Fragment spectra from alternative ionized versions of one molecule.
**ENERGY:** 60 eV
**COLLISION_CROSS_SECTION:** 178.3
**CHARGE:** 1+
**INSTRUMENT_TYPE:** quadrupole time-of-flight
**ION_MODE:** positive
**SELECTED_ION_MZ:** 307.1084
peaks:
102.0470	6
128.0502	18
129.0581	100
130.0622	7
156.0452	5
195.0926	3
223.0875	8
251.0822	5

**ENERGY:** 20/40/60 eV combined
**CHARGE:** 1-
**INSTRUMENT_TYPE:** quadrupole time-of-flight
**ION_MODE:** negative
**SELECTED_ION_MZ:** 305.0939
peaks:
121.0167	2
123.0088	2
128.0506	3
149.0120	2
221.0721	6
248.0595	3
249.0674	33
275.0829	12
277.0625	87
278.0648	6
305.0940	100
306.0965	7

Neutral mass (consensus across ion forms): 306.1011 from 307.1084 as [M+H]+, 306.1012 from 305.0939 as [M-H]-
1. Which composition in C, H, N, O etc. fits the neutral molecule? C18H14N2O3
2. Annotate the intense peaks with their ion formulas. from the [M+H]+ precursor, 251.0822 C15H11N2O2+, 156.0452 C10H6NO+, 129.0581 C9H7N+, 128.0502 C9H6N+, 102.0470 C8H6+
3. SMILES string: O=C(Nc1ccc2c(c1)OCCO2)c1ccc2ncccc2c1
